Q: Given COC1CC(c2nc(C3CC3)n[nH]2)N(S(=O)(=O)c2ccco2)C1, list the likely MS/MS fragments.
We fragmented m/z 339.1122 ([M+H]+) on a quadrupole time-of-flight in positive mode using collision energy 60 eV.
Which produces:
73.0533   0.31
78.0350   0.38
79.0422   0.34
80.0506   0.68
81.0345   0.70
81.0458   0.30
83.0137   0.34
93.0455   0.28
95.0137   0.21
106.0657   0.15
108.0562   0.15
110.0721   0.30
111.0450   0.67
114.9856   0.30
130.9805   0.58
133.0674   0.52
136.0877   0.56
158.0721   1.00
160.0873   0.83
175.0984   0.50
Collision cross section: 173.3
